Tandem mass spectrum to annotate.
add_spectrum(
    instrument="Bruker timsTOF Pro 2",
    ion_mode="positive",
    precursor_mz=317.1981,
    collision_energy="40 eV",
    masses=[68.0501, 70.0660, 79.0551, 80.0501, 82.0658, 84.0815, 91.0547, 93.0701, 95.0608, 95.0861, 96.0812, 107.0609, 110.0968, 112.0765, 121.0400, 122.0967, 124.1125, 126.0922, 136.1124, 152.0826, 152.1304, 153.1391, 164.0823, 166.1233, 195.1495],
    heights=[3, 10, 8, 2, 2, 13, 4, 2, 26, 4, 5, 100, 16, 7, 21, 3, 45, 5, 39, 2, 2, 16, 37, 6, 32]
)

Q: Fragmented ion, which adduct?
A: [M+H]+
Q: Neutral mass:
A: 316.1899
Q: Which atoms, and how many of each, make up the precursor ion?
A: C17H25N4O2+
Q: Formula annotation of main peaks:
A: 195.1495 C11H19N2O+, 164.0823 C8H10N3O+, 153.1391 C9H17N2+, 136.1124 C9H14N+, 124.1125 C8H14N+, 121.0400 C6H5N2O+, 107.0609 C6H7N2+, 95.0608 C5H7N2+
Q: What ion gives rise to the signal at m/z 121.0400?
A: C6H5N2O+
Q: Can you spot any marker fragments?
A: 70.0660 = pyrrolinium (proline/pyrrolidine immonium)
Q: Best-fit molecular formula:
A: C17H24N4O2
Q: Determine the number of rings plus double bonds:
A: 8
Q: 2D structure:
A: CC(=O)N1CCCC1C1CCCN1CC(=O)Nc1cccnc1
Q: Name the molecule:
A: 2-{1'-acetyl-[2,2'-bipyrrolidin]-1-yl}-N-(pyridin-3-yl)acetamide
